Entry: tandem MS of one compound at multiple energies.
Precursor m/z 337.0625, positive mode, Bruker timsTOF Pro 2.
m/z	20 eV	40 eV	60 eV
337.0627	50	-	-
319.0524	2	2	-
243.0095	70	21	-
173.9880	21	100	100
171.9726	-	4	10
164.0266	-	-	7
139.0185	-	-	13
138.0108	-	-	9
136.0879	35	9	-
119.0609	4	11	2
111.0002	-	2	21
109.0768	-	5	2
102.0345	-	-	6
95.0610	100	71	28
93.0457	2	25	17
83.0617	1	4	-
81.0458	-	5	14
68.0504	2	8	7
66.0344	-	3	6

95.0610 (C5H7N2+) rules the low-energy spectrum, and 173.9880 (C7H6Cl2N+) rules the high-energy one.
{"adduct": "[M+H]+", "fragments": "243.0095 C10H9Cl2N2O+, 173.9880 C7H6Cl2N+, 119.0609 C7H7N2+, 111.0002 C6H4Cl+, 95.0610 C5H7N2+, 81.0458 C4H5N2+", "formula": "C15H14Cl2N4O", "smiles": "O=C1C(NCc2cncnc2)CCN1c1ccc(Cl)cc1Cl"}
